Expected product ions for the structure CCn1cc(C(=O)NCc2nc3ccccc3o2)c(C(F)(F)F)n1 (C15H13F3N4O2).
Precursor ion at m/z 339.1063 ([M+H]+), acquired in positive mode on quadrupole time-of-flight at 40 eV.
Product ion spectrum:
Major (>30%)	163.0119; 191.0432
Moderate (5-30%)	132.0452
Minor (<5%)	143.0059
